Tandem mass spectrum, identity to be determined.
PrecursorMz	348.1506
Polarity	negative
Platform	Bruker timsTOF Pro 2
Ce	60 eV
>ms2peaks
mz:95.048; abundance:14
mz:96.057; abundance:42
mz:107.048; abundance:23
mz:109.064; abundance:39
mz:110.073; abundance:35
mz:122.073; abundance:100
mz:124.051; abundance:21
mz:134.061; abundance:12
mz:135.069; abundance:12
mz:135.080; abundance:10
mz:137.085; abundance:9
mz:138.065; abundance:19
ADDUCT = [M-H]-
PRECURSOR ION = C16H22N5O2S-
FORMULA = C16H23N5O2S
SMILES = c1(CC)n[nH]c(C2CN(CC(=O)NCCc3ccsc3)CCO2)n1
